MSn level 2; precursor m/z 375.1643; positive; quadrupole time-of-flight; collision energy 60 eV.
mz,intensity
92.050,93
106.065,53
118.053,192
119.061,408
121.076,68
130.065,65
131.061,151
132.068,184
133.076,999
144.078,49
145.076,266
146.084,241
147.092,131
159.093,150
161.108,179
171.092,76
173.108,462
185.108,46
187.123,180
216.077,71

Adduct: [M+H]+
Neutral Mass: 374.1566
Precursor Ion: C16H22F3N4O3+
Fragments: 146.084 C9H10N2+; 145.076 C9H9N2+; 133.076 C8H9N2+; 119.061 C7H7N2+; 118.053 C7H6N2+
Formula: C16H21F3N4O3
Rdbe: 7
Groups: amide, alcohol, aniline nitrogen, urea, benzene ring, piperidine, trifluoromethyl
Smiles: O=C(CNc1ccccc1N1CCC(O)CC1)NC(=O)NCC(F)(F)F
